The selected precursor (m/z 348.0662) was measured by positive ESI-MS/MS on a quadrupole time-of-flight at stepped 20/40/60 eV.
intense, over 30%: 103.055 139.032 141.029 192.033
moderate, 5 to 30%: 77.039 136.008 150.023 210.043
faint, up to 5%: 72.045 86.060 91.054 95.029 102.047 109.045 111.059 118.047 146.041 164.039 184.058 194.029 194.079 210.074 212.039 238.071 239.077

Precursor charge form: [M+H]+
What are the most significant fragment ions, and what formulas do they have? 192.033 C6H10NO4S+; 139.032 C8H8Cl+; 103.055 C8H7+
Which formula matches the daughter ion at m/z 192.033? C6H10NO4S+
Composition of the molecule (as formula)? C14H18ClNO5S
Predicted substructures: carboxylic acid, amide, sulfone, benzene ring, aryl chloride
Structure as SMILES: CC(c1ccc(Cl)cc1)N(C)C(=O)CS(=O)(=O)C(C)C(=O)O
